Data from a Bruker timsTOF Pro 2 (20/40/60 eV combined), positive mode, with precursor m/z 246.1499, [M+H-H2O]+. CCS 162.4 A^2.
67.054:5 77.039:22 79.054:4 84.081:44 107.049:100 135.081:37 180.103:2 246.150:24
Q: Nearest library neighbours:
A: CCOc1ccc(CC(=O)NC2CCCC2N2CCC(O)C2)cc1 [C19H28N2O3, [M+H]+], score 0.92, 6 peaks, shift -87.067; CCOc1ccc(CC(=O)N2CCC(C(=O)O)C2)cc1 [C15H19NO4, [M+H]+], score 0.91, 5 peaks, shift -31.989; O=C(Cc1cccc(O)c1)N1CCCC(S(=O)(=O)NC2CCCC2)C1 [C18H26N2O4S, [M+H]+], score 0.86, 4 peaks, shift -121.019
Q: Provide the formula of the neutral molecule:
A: C15H21NO3
Q: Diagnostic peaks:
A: 107.049 = hydroxybenzyl, 77.039 = phenyl
Q: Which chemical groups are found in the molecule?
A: amide, alcohol, benzene ring
Q: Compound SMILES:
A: CCOc1ccc(CC(=O)NCC2(O)CCC2)cc1
